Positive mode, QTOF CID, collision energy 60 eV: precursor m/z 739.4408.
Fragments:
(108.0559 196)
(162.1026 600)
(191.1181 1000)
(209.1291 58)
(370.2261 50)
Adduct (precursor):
[2M+H]+
Formula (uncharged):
C20H27N5O2
Top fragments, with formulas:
209.1291 C11H17N2O2+; 191.1181 C11H15N2O+; 162.1026 C9H12N3+; 108.0559 C5H6N3+
Structure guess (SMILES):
CCCN(CC)c1ccc(C(=O)OC2CCN(c3cccnn3)CC2)cn1
